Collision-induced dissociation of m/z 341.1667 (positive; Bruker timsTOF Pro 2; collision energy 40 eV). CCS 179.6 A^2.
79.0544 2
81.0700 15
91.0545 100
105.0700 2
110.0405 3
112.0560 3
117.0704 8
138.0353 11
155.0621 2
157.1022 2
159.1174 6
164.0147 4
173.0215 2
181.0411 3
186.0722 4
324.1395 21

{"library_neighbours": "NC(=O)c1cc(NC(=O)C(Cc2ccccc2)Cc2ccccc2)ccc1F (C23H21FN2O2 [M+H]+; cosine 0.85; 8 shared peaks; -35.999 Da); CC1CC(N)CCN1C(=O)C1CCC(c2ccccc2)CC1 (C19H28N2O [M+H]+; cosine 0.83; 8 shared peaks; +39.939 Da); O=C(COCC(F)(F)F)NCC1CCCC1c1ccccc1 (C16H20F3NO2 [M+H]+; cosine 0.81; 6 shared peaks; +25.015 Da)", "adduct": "[M+H]+", "formula": "C20H21FN2O2", "precursor_ion": "C20H22FN2O2+", "fragments": "324.1395 C20H19FNO2+, 186.0722 C12H9FN+, 164.0147 C8H3FNO2+, 159.1174 C12H15+, 138.0353 C7H5FNO+, 117.0704 C9H9+, 91.0545 C7H7+, 81.0700 C6H9+", "neutral_losses": "H3N (ammonia) to 324.1395", "smiles": "NC(=O)c1cc(NC(=O)C2CCCC2Cc2ccccc2)ccc1F"}
